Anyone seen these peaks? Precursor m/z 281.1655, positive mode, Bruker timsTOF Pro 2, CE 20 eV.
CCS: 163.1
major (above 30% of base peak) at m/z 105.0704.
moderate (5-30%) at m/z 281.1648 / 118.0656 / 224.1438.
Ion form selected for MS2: [M+H-CH3OH]+. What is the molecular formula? C19H24N2O2. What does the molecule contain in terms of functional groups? methoxy, urea, benzene ring. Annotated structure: COCc1ccccc1CNC(=O)N(C)Cc1ccccc1C.
